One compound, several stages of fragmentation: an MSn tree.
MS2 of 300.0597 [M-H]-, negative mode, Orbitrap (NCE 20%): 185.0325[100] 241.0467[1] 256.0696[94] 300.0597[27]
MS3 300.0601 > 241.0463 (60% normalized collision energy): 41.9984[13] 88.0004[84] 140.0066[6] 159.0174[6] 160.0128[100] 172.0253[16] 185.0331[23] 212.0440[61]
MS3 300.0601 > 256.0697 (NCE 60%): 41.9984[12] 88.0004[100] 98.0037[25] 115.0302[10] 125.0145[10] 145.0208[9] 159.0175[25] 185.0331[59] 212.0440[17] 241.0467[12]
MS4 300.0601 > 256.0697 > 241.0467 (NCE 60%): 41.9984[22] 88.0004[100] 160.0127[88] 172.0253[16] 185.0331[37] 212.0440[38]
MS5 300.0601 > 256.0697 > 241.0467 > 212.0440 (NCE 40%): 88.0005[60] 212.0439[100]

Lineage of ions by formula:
C12H9F3N3O3- -(C2H3O2)-> C10H6F3N3O-
C12H9F3N3O3- -(CO2)-> C11H9F3N3O- -(CH3)-> C10H6F3N3O- -(CHO)-> C9H5F3N3-
- Identify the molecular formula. C12H10F3N3O3
- Any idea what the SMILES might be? CC(NC(=O)c1ccn2cc(C(F)(F)F)nc2c1)C(=O)O
